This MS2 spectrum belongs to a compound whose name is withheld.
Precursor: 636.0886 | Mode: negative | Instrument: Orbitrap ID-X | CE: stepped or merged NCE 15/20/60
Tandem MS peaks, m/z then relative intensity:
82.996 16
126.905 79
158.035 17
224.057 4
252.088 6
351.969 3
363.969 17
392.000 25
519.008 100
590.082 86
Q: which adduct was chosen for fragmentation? [M+HCOO]-. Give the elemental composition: C23H26IN7O2S. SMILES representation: O=C(NCCCNc1nc(Nc2cccc(NC(=O)N3CCCC3)c2)ncc1I)c1cccs1.
